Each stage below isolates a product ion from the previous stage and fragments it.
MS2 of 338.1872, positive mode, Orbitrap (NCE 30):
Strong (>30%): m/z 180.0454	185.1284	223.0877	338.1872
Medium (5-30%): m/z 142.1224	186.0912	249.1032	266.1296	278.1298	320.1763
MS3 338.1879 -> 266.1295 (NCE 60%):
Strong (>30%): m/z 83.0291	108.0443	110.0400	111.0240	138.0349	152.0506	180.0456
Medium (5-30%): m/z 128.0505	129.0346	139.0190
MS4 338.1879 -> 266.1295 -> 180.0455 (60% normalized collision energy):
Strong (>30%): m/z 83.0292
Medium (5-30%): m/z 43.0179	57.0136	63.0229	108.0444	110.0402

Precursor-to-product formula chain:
C17H25FN3O3+ -(C4H8O)-> C13H17FN3O2+ -(C4H10N2)-> C9H7FNO2+
1. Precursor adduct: [M+H]+
2. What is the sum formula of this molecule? C17H24FN3O3
3. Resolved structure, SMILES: CCC(CO)N1CCN(C(=O)c2cc(NC(C)=O)ccc2F)CC1
